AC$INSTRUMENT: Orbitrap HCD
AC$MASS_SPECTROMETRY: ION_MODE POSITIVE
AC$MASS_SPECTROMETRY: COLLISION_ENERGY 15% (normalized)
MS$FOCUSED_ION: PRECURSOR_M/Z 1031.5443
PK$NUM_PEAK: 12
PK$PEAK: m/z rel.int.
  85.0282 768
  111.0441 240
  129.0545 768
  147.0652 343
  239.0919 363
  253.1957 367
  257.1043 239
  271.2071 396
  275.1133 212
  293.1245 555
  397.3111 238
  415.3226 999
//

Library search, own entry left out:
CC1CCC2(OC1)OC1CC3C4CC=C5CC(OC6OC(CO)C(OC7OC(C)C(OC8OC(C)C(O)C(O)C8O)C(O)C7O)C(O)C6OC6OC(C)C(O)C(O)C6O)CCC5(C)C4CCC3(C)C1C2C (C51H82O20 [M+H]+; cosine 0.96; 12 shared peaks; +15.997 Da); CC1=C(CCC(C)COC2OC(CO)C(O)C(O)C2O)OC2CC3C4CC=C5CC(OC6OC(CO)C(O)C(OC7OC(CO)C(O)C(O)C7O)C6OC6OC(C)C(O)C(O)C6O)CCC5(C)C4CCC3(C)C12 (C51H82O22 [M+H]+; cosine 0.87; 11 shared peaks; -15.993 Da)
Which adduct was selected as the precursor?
[M+H]+
Molecular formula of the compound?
C51H82O21
Fragment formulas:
147.0652 C6H11O4+; 129.0545 C6H9O3+; 111.0441 C6H7O2+; 85.0282 C4H5O2+
Anyone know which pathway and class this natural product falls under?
Terpenoids / Steroids
Groups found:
alcohol; glycoside; steroid-type tetracycle
Propose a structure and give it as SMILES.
CC1=C(CCC(C)COC2OC(CO)C(O)C(O)C2O)OC2CC3C4CC=C5CC(OC6OC(CO)C(OC7OC(C)C(O)C(O)C7O)C(O)C6OC6OC(C)C(O)C(O)C6O)CCC5(C)C4CCC3(C)C12
Name:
Pseudoprotodioscin
Reported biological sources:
Smilax china, Dioscorea panthaica, among others
